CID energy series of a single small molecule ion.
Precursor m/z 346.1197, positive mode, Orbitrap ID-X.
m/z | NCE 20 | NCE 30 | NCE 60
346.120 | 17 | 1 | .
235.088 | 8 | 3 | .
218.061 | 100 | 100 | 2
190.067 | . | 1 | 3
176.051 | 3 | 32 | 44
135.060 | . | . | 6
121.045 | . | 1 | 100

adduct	[M+H]+
fragments	218.061 C12H9FNO2+, 176.051 C10H7FNO+
formula	C17H16FN3O4
smiles	O=C1CCC(NC(=O)CCc2ncc(-c3ccc(F)cc3)o2)C(=O)N1
